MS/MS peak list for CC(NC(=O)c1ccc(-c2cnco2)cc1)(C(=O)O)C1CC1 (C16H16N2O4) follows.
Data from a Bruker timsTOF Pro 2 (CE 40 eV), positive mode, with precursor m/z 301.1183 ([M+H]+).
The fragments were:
idx	mz	height	assignment
1	84.081	3	C5H10N+
2	89.039	28	C7H5+
3	91.054	2
4	116.050	17	C8H6N+
5	117.034	7
6	144.045	22	C9H6NO+
7	171.054	3	C10H7N2O+
8	172.040	100	C10H6NO2+
Ion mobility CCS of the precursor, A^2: 170.2
